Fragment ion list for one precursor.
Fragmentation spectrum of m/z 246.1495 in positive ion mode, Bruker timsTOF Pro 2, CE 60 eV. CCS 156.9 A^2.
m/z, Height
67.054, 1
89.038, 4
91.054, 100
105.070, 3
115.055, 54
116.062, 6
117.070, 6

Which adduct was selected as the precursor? [M+H]+. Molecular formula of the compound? C15H19NO2. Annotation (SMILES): O=C(NCC(CO)c1ccccc1)C1CC=CC1.
